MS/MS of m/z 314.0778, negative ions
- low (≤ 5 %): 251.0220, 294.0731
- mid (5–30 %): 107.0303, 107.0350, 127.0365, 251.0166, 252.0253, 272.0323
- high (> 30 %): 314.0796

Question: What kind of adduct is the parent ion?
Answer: [M-H]-
Question: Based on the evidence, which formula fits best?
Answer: C13H15F2N3O2S
Question: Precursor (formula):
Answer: C13H14F2N3O2S-
Question: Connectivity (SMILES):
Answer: O=S(=O)(Nc1ccn(C(C)C)n1)c1cc(C)c(F)cc1F
Question: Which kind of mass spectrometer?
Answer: Bruker timsTOF Pro 2
Question: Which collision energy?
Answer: stepped 20/40/60 eV
Question: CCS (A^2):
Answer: 169.7
